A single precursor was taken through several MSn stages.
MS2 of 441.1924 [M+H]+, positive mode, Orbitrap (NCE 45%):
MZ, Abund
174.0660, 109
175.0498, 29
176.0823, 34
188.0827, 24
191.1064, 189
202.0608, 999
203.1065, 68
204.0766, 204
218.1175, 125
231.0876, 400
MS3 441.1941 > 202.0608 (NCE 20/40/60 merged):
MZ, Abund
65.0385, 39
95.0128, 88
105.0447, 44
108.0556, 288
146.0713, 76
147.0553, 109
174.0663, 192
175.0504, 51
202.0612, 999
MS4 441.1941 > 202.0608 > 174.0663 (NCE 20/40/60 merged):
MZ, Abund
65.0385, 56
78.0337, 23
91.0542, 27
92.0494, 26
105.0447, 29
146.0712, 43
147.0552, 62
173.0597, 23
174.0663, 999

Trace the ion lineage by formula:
C23H26FN4O4+ -(C13H18FNO2)-> C10H8N3O2+ -(CO)-> C9H8N3O+
formula: C23H25FN4O4
smiles: COc1cc(OC)cc(C2(F)CCN(C(=O)c3ccc(=O)n(-c4cnn(C)c4)c3)CC2)c1
